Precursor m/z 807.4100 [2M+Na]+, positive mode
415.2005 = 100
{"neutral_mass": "392.2100", "formula": "C24H28N2O3", "rdbe": "12", "instrument": "Bruker timsTOF Pro 2", "collision_energy": "stepped 20/40/60 eV", "ccs": "280.8"}
